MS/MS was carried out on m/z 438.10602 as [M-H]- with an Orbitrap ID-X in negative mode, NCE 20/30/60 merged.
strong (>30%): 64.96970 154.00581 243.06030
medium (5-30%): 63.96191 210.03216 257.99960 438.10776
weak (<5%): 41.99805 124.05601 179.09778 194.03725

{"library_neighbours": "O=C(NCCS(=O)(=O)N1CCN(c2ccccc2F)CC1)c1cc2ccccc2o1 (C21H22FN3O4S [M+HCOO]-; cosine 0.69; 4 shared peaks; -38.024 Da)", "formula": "C20H23ClFN3O3S", "fragments": "257.99960 C10H9ClNO3S-, 64.96970 HO2S-, 63.96191 O2S-", "smiles": "O=C(NCCCS(=O)(=O)N1CCN(c2ccc(F)cc2)CC1)c1ccc(Cl)cc1"}
